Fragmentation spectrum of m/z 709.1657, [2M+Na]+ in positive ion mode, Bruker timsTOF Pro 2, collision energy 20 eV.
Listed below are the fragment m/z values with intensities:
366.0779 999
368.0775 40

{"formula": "C18H17NO4S", "fragments": "366.0779 C18H17NNaO4S+"}
